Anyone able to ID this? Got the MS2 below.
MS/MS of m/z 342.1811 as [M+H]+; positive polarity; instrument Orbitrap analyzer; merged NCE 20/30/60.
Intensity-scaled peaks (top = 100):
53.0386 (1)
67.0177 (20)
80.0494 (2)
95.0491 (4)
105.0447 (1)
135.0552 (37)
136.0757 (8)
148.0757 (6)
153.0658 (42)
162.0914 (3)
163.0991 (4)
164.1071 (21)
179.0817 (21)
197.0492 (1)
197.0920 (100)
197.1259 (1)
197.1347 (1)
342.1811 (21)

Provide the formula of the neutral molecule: C19H23N3O3
In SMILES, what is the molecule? COc1ccc2c(c1)CCCN2C(=O)c1n[nH]c2c1CC(C)OC2C
